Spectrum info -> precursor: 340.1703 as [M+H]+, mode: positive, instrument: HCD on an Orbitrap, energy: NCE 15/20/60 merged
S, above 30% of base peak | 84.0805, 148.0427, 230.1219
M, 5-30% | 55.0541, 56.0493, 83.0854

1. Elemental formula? C16H25N3O3S
2. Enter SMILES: Cc1ccc(OC2CCCN(S(=O)(=O)C3CCCCC3)C2)nn1
